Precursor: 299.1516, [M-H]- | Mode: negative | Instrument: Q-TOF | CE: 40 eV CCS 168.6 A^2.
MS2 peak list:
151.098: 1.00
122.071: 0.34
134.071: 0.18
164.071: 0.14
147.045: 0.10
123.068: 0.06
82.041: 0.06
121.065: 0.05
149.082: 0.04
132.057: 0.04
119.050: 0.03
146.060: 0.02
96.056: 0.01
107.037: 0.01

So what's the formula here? C16H20N4O2
Functional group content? amide; phenol; benzene ring; pyrrolidine
Identity: 3-(3-hydroxyphenyl)-1-[(2S)-2-(5-methyl-1H-1,2,4-triazol-3-yl)pyrrolidin-1-yl]propan-1-one
Proposed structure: Cc1nc(C2CCCN2C(=O)CCc2cccc(O)c2)n[nH]1
